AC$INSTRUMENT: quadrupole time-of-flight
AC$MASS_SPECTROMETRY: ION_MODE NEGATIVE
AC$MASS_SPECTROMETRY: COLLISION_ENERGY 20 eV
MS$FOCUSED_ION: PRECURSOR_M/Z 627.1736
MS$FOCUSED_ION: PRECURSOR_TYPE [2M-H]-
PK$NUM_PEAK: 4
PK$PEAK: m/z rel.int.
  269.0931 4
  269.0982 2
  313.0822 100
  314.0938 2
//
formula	C16H14N2O5
precursor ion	C32H27N4O10-
fragments	313.0822 C16H13N2O5-; 269.0931 C15H13N2O3-
groups	carboxylic acid, amide, benzene ring, pyridine
smiles	O=C(NCc1ccc2c(c1)OCCO2)c1ccc(C(=O)O)nc1
